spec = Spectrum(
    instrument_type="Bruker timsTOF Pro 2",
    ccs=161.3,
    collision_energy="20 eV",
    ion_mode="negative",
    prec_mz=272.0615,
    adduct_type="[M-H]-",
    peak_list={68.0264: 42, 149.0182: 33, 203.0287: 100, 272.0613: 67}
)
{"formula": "C12H11N5OS", "fragments": "203.0287 C10H7N2OS-; 149.0182 C7H5N2S-; 68.0264 C2H2N3-", "smiles": "O=C(CCn1cncn1)Nc1nc2ccccc2s1", "name": "N-(1,3-benzothiazol-2-yl)-3-(1H-1,2,4-triazol-1-yl)propanamide"}
